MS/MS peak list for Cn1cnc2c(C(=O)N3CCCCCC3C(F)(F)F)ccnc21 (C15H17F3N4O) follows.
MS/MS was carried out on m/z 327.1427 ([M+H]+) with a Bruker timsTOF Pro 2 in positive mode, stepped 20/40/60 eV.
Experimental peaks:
tall, > 30 %	132.0565	160.0515	327.1428
medium, 5–30 %	91.0297	105.0455	150.0673	178.0619
